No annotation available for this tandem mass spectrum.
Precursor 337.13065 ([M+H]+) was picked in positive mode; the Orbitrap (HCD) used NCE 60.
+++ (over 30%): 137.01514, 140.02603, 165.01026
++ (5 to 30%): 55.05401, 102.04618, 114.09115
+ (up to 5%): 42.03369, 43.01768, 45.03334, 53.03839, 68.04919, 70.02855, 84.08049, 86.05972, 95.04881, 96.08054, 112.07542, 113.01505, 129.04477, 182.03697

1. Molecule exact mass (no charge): 336.1241
2. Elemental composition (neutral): C17H21ClN2O3
3. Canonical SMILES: CC(=O)NC(CC(=O)N1CCOCC12CC2)c1ccc(Cl)cc1
